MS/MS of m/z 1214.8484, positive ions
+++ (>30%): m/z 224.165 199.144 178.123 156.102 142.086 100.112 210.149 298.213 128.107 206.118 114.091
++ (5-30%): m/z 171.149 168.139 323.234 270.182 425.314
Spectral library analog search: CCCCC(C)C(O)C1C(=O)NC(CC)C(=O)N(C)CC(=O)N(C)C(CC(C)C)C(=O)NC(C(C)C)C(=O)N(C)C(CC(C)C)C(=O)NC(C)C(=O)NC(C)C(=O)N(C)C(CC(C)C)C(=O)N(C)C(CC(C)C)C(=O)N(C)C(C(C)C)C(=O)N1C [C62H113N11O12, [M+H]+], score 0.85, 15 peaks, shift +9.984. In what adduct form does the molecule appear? [M+H]+. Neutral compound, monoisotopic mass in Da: 1213.8414. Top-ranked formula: C63H111N11O12. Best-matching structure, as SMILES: C=CC=CCC(C)C(O)C1C(=O)NC(CC)C(=O)N(C)CC(=O)N(C)C(CC(C)C)C(=O)NC(C(C)C)C(=O)N(C)C(CC(C)C)C(=O)NC(C)C(=O)NC(C)C(=O)N(C)C(CC(C)C)C(=O)N(C)C(CC(C)C)C(=O)N(C)C(C(C)C)C(=O)N1C. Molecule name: Voclosporin. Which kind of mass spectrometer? Orbitrap ID-X. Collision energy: NCE 30.
